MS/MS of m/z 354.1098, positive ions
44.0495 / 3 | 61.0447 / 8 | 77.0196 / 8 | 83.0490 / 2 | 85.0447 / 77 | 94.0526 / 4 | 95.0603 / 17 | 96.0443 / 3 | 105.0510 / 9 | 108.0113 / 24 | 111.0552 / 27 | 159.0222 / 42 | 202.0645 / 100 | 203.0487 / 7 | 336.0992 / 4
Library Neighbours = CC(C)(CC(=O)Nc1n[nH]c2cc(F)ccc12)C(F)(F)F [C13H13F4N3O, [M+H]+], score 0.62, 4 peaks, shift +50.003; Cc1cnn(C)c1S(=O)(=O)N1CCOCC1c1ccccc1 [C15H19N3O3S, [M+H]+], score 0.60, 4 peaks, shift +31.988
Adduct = [M+H]+
Neutral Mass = 353.1021
Candidate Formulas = C13H18F3N3O3S (+1.2 ppm), C9H17F2N9S2 (+2.5 ppm), C24H13F2N (+2.6 ppm), C9H17F5N5O2P (-4.2 ppm), C10H16F5N3O5 (+4.3 ppm); 45 CHNOPSFCl formulas within 5 ppm
Formula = C13H18F3N3O3S
Smiles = CCC(CC(F)(F)F)C(=O)Nc1ccc(S(=O)(=O)N(C)C)cn1
Instrument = Orbitrap ID-X
Collision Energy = NCE 45%
